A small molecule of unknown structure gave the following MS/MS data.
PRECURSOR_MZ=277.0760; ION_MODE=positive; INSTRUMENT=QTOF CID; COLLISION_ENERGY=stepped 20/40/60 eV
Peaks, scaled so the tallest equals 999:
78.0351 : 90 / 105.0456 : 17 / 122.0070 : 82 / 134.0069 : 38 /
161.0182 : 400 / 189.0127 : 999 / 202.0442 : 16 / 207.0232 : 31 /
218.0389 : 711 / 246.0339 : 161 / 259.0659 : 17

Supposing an [M+H]+ ion, M works out to 277.0760 - 1.0073 = 276.0687 Da.
formula_candidates=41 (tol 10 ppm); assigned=C12H12N4O2S; error=+2.3 ppm; rdbe=9
Explained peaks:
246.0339 C11H8N3O2S+, loss of methylamine (CH5N)
218.0389 C10H8N3OS+, loss of C2H5NO
189.0127 C9H5N2OS+, loss of C3H8N2O
161.0182 C8H5N2S+, loss of C4H8N2O2
78.0351 C5H4N+, loss of C7H9N3O2S
Explained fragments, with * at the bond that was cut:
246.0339 *C(=O)CNC(=O)c1csc(-c2ccccn2)n1
218.0389 *CNC(=O)c1csc(-c2ccccn2)n1
189.0127 *C(=O)c1csc(-c2ccccn2)n1
161.0182 *c1csc(-c2ccccn2)n1
Confirmed: c1cccc(-c2nc(C(=O)NCC(=O)NC)cs2)n1 (C12H12N4O2S).
